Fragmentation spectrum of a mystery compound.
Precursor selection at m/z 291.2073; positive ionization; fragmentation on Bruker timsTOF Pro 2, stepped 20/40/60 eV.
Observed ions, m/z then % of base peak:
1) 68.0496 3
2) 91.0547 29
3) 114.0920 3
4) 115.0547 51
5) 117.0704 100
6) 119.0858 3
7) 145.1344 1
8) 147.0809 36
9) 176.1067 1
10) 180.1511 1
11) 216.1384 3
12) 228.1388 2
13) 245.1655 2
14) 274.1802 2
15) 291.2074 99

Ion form [M+H]+; neutral M computed as 291.2073 - 1.0073 = 290.2000.
There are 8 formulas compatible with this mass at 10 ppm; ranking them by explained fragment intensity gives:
C17H26N2O2 +2.1 ppm, 99%
C12H27ClN6 +5.0 ppm, 19%
C10H23FN8O +7.4 ppm, 8%
The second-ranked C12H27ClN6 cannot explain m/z 145.1344, whereas C17H26N2O2 assigns it as C7H17N2O+.
Going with C17H26N2O2 here - most fragments fit it, +2.1 ppm off, RDBE 6.
My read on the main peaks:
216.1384 C14H18NO+, loss of C3H9NO
147.0809 C10H11O+, loss of C7H16N2O
117.0704 C9H9+, loss of C8H18N2O2
115.0547 C9H7+, loss of C8H20N2O2
114.0920 C6H12NO+, loss of C11H15NO
91.0547 C7H7+, loss of C10H20N2O2; benzyl/tropylium
It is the C17H26N2O2 compound drawn as CCOC1CN(Cc2cccc3c2CCOC3)CC1CN.
